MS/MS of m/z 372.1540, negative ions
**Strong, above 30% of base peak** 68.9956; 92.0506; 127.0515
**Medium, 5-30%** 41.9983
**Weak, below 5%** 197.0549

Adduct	[M-H]-
Formula	C17H22F3N3O3
Fragments	127.0515 C5H7N2O2-, 92.0506 C6H6N-, 68.9956 CF3-
Groups	amide; alcohol; pyridine; piperidine; trifluoromethyl
Smiles	CC(C)(NC(=O)C(F)(F)F)C(=O)N1CCC(O)(Cc2ccccn2)CC1
Instrument	Orbitrap ID-X
Collision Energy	60% (normalized)
